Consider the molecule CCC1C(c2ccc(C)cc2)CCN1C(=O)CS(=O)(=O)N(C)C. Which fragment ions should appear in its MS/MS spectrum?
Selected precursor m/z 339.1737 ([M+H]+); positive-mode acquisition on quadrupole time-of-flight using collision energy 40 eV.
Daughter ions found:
"81.071","8"(C6H9+)  "105.070","60"(C8H9+)  "119.086","9"(C9H11+)  "124.076","11"(C7H10NO+)  "131.086","100"(C10H11+)  "145.102","15"(C11H13+)  "159.117","8"(C12H15+)  "160.114","7"  "173.133","7"(C13H17+)  "188.144","15"(C13H18N+)  "202.160","14"(C14H20N+)  "216.139","17"(C14H18NO+)
